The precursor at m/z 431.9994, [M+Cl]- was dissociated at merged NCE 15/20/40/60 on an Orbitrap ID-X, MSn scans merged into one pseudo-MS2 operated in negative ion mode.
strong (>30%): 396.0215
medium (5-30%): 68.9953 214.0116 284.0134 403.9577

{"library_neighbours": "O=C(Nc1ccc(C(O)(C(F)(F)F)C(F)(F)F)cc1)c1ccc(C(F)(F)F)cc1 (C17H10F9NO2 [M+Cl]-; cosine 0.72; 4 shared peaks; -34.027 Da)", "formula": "C16H10ClF6NO2", "fragments": "396.0215 C16H9ClF6NO2-; 214.0116 C9H3F3NO2-; 68.9953 CF3-", "smiles": "O=C(Nc1ccc(C(O)(C(F)(F)F)C(F)(F)F)cc1)c1ccccc1Cl"}
